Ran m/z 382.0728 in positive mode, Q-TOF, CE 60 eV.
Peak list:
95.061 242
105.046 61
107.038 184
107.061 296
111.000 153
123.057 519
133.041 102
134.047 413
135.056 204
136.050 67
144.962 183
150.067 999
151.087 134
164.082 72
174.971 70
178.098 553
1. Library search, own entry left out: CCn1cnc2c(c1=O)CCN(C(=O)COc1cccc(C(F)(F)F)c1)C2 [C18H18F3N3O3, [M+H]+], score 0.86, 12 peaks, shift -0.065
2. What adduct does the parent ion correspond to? [M+H]+
3. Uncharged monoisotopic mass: 381.0647
4. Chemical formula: C17H17Cl2N3O3
5. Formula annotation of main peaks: 178.098 C9H12N3O+, 150.067 C7H8N3O+, 107.061 C6H7N2+
6. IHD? 10
7. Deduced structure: CCn1cnc2c(c1=O)CCN(C(=O)COc1cc(Cl)cc(Cl)c1)C2
